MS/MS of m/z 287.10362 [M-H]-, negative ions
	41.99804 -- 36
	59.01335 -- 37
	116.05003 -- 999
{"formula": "C15H16N2O4", "fragments": "116.05003 C8H6N-, 59.01335 C2H3O2-, 41.99804 CNO-", "smiles": "O=C(O)CC1CN(C(=O)c2cc3ccccc3[nH]2)CCO1", "instrument": "Orbitrap ID-X", "collision_energy": "NCE 60%"}
